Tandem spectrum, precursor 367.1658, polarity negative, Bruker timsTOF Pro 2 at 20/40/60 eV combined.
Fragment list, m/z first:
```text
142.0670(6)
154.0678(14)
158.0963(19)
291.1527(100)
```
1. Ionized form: [M+HCOO]-
2. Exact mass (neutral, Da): 322.1681
3. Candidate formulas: C10H20F2N8O2 (-0.4 ppm), C20H22N2O2 (-1.6 ppm), C15H25F3N2S (-4.5 ppm); 27 CHNOPSFCl formulas within 10 ppm
4. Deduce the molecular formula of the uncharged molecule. C20H22N2O2
5. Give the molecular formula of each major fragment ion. 291.1527 C19H19N2O-; 158.0963 C11H12N-; 154.0678 C11H8N-
6. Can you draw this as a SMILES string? Cn1cc(CCC(=O)NC(CO)c2ccccc2)c2ccccc21
